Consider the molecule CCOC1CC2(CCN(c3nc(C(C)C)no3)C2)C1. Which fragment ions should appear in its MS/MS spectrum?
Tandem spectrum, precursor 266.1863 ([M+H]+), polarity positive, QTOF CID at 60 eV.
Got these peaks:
65.0398 23 C5H5+
69.0094 24 C2HN2O+
77.0395 999 C6H5+
79.0553 165 C6H7+
80.0508 35 C5H6N+
81.0711 29 C6H9+
91.0548 610 C7H7+
93.0584 22 C6H7N+
93.0707 44 C7H9+
